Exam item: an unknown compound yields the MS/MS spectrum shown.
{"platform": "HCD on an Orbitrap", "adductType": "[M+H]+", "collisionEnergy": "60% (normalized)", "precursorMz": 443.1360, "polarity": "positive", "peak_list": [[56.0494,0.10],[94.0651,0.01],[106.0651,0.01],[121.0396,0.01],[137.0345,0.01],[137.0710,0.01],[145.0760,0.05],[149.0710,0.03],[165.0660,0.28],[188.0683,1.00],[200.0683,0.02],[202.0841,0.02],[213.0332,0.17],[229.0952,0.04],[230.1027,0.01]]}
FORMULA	C19H21F3N4O3S
SMILES	O=C1NCCCn2cc(S(=O)(=O)N3CCN(c4cccc(C(F)(F)F)c4)CC3)cc21
NAME	8-({4-[3-(TRIFLUOROMETHYL)PHENYL]PIPERAZIN-1-YL}SULFONYL)-1H,2H,3H,4H,5H-PYRROLO[1,2-A][1,4]DIAZEPIN-1-ONE
